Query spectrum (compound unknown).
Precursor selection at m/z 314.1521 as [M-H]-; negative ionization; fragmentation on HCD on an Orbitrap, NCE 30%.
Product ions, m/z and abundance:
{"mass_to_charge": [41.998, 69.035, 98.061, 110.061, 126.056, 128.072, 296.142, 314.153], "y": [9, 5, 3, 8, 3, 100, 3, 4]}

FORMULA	C17H21N3O3
SMILES	COc1ccc2ccc(NCC3(C(N)=O)CCOCC3)nc2c1
